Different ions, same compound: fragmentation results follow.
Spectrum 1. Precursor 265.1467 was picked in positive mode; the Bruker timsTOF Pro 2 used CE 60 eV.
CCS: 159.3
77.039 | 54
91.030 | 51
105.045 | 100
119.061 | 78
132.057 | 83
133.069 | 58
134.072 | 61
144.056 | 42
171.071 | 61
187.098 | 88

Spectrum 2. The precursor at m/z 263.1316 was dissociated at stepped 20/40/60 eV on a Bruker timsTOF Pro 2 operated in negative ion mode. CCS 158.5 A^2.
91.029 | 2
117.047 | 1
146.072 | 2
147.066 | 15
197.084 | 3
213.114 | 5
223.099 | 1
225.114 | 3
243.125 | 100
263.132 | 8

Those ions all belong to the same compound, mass 264.1394 from 265.1467 as [M+H]+; 264.1389 from 263.1316 as [M-H]-.
- What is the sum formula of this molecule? C13H17FN4O
- Write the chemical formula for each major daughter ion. from the [M+H]+ precursor, 187.098 C10H11N4+; 119.061 C7H7N2+; 77.039 C3H6FO+
- Suggested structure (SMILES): Cc1nnc(N2CCCC(F)(CO)C2)c(C#N)c1C
